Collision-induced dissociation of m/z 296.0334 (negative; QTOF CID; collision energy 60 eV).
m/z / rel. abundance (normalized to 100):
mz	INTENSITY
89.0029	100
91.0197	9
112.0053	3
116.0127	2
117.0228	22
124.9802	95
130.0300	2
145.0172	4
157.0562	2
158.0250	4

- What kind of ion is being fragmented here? [M-H]-
- Elemental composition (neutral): C13H12ClNO5
- SMILES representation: O=C(NC1(C(=O)O)CCC1)c1cc(Cl)c2c(c1)OCO2
